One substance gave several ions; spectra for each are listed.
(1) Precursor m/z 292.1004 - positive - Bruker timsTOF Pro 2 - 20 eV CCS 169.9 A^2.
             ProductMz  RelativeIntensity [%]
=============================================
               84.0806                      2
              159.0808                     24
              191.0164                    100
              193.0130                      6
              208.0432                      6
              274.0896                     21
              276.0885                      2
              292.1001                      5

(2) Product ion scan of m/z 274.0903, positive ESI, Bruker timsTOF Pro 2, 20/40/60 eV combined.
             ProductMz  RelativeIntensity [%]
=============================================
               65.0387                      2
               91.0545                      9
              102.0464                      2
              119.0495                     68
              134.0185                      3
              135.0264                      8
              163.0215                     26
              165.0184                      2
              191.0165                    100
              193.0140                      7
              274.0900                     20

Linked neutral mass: 291.0931 from 292.1004 as [M+H]+, 291.0936 from 274.0903 as [M+H-H2O]+
1. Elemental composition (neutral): C15H17NO3S
2. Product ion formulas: from the [M+H-H2O]+ precursor, 191.0165 C10H7O2S+; 163.0215 C9H7OS+; 135.0264 C8H7S+
3. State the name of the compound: N-{[1-(hydroxymethyl)cyclopropyl]methyl}-5-(5-methylfuran-2-yl)thiophene-2-carboxamide
4. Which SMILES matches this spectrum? Cc1ccc(-c2ccc(C(=O)NCC3(CO)CC3)s2)o1
